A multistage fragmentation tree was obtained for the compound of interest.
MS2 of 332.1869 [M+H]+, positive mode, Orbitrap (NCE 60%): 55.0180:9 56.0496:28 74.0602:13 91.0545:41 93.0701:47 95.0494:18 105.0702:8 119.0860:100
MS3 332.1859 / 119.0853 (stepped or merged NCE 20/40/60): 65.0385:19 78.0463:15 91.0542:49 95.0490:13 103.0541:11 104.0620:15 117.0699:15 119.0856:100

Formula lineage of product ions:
C19H26NO4+, minus C10H15NO4 gives C9H11+
Assigned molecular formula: C19H25NO4
SMILES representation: CCc1ccccc1CC(=O)NC1CCOC2(C1)CC(C(=O)O)C2
